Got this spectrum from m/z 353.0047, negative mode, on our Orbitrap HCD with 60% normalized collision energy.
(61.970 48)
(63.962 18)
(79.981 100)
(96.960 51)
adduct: [M+Cl]-
formula: C11H12ClFN4O2S
smiles: NS(=O)(=O)CCc1cn(Cc2ccc(F)c(Cl)c2)nn1
